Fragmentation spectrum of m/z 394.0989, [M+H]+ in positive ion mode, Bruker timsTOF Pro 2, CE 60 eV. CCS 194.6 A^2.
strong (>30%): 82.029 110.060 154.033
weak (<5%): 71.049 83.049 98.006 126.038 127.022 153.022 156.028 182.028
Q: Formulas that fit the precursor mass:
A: C18H20ClN3O3S (+0.6 ppm), C11H19F3N3O7P (+0.9 ppm), C14H21FN3O5PS (-1.9 ppm), C16H13F2N5O5 (+8.0 ppm), C15H15F4N3O5 (-8.0 ppm); 167 CHNOPSFCl formulas within 10 ppm
Q: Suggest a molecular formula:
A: C18H20ClN3O3S
Q: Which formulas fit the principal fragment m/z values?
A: 154.033 C7H8NOS+
Q: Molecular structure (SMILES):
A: C(=O)(Nc1cc(Cl)ccc1N1CCOCC1)c1cnc(C2CCCO2)s1
